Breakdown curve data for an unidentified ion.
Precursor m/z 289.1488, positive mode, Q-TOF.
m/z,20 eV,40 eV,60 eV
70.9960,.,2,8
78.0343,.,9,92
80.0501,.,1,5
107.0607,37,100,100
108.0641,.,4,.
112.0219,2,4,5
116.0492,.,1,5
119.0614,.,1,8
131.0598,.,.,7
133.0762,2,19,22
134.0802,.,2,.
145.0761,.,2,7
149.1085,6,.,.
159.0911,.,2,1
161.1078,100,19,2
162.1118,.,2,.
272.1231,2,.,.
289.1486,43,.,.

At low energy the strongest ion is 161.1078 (C10H13N2+), but at high energy 107.0607 (C6H7N2+) outgrows it.
{"adduct": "[M+H]+", "fragments": "161.1078 C10H13N2+, 133.0762 C8H9N2+, 107.0607 C6H7N2+, 78.0343 C5H4N+", "formula": "C15H20N4S", "smiles": "Cc1nc(CNC2CCN(c3ccccn3)CC2)cs1"}
